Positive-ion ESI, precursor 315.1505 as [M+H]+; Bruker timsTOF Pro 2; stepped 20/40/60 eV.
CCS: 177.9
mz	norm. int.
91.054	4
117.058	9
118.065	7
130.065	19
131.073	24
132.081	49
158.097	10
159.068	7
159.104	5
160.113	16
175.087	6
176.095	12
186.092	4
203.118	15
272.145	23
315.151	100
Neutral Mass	314.1431
Precursor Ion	C18H20FN2O2+
Fragments	272.145 C17H19FNO+; 203.118 C12H15N2O+; 132.081 C9H10N+; 131.073 C9H9N+; 130.065 C9H8N+
Neutral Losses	CHNO (isocyanic acid) to 272.145
Diagnostic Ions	91.054 = benzyl/tropylium
Formula	C18H19FN2O2
Rdbe	10
Groups	amide; aniline nitrogen; benzene ring; aryl fluoride
Smiles	c1cc(OCCN2CCCc3c(C(N)=O)cccc32)ccc1F
